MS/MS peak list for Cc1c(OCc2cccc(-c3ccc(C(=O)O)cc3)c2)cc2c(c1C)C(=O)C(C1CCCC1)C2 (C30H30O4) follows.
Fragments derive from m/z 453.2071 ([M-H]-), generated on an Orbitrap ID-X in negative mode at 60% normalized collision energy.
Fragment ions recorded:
199.0757  15 (C13H11O2-)
213.0911  20 (C14H13O2-)
243.1380  100 (C16H19O2-)
